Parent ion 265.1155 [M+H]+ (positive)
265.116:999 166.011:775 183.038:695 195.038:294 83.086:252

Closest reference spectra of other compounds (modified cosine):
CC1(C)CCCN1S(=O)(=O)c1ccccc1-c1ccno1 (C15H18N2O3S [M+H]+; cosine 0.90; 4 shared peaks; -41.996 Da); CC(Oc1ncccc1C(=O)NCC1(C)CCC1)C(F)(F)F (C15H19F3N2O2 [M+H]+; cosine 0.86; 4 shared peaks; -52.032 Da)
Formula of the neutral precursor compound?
C14H14F2N2O
Which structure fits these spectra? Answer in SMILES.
CC1(C)CCCN1C(=O)c1c(F)cc(C#N)cc1F
State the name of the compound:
4-(2,2-dimethylpyrrolidine-1-carbonyl)-3,5-difluorobenzonitrile
Which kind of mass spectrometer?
Bruker timsTOF Pro 2
Energy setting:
20 eV
CCS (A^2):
156.6
